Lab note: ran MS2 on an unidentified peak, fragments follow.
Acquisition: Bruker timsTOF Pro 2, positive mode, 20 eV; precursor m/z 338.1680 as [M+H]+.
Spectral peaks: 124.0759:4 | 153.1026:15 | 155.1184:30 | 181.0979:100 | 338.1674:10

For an [M+H]+ ion, the uncharged species has mass 338.1680 - 1.0073 = 337.1607 Da.
formula_candidates=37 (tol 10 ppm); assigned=C17H21F2N3O2; error=+1.6 ppm; rdbe=8
Subformula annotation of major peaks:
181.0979 C9H13N2O2+, loss of C8H9F2N
155.1184 C8H15N2O+, loss of C9H7F2NO
153.1026 C8H13N2O+, loss of C9H9F2NO
124.0759 C7H10NO+, loss of C10H12F2N2O
Possible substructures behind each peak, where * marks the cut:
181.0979 *C(=O)N1CCCC2C(=O)N(C)CC21
155.1184 *N1CCCC2C(=O)N(C)CC21
153.1026 *N1CCCC2C(=O)N(C)CC21
124.0759 *CCC1C(=O)N(C)CC1*
Everything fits CN1CC2C(CCCN2C(=O)NC(c2ccccc2)C(F)F)C1=O, a C17H21F2N3O2 molecule.
